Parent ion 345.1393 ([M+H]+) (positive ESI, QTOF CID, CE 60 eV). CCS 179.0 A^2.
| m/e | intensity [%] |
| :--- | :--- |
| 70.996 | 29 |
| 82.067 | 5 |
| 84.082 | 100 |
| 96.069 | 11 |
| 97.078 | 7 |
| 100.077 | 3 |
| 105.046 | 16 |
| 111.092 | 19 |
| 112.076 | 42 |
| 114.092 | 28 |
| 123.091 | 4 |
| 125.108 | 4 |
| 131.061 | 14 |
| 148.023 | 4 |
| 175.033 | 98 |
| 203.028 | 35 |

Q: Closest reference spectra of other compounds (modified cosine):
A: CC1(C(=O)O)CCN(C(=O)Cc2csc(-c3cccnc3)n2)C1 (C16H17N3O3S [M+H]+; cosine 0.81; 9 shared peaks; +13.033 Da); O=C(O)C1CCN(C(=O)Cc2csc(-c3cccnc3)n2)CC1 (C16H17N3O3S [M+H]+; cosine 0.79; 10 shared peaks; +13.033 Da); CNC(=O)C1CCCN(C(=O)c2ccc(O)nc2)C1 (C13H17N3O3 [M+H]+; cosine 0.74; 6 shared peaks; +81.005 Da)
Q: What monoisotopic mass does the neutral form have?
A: 344.1307
Q: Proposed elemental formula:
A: C17H20N4O2S
Q: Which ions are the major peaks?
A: 203.028 C10H7N2OS+, 175.033 C9H7N2S+, 114.092 C6H12NO+, 112.076 C6H10NO+, 84.082 C5H10N+
Q: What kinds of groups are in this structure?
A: amide; pyridine; piperidine; thiazole
Q: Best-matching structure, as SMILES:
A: CNC(=O)C1CCCN(C(=O)Cc2csc(-c3cccnc3)n2)C1
